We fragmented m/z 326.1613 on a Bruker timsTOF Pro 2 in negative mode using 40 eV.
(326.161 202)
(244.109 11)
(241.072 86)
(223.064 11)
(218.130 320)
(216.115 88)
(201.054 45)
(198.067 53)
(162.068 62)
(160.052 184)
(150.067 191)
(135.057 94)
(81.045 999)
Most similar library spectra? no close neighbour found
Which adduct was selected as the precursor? [M-H]-
MONOISOTOPIC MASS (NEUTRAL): 327.1695
Formula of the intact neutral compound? C17H21N5O2
What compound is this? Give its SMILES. Cc1nc(C(=O)Nc2cc(C(N)=O)ccc2N2CCCCC2)c[nH]1
